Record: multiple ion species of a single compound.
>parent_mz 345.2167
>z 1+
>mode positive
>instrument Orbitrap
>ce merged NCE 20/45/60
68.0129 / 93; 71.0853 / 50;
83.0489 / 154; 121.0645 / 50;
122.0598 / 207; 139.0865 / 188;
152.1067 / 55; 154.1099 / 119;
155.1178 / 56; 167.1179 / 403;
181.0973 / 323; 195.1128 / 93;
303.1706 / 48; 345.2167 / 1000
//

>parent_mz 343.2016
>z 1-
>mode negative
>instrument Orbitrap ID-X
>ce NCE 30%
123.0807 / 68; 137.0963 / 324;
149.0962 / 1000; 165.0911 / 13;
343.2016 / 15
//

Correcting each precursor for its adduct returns 344.2094 from 345.2167 as [M+H]+, 344.2089 from 343.2016 as [M-H]-.
Formula	C20H28N2O3
Fragments	from the [M+H]+ precursor, 181.0973 C9H13N2O2+; 167.1179 C9H15N2O+; 139.0865 C7H11N2O+; 122.0598 C7H8NO+; 83.0489 C5H7O+
Smiles	Cc1ccc(C(C)C)c(OCC(=O)NN=C2CC(=O)CC(C)(C)C2)c1
Name	N'-[(1Z)-3,3-dimethyl-5-oxocyclohexylidene]-2-[5-methyl-2-(propan-2-yl)phenoxy]acetohydrazide
